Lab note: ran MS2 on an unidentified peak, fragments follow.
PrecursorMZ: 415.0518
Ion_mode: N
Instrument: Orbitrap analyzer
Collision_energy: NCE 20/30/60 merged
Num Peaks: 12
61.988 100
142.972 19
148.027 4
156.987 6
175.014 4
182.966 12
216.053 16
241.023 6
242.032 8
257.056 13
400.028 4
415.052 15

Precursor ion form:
[M-H]-
Identify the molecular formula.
C20H17ClN2O4S
Candidate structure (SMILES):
COc1ccc(NC(=O)c2ccco2)cc1NC(=O)CSc1ccc(Cl)cc1
